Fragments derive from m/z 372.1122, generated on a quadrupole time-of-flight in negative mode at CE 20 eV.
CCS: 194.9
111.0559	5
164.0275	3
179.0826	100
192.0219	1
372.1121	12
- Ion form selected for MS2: [M-H]-
- Which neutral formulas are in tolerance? C19H20ClN3O3 (+0.4 ppm), C18H12FN9 (-1.3 ppm), C9H20F5N5O3S (-3.3 ppm), C14H22F3NO5S (+6.4 ppm); 101 CHNOPSFCl formulas within 10 ppm
- What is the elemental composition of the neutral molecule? C19H20ClN3O3
- Formula, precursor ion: C19H19ClN3O3-
- Deduced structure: O=C(NC1CCc2c(Cl)cccc21)N1CCN(C(=O)c2ccco2)CC1
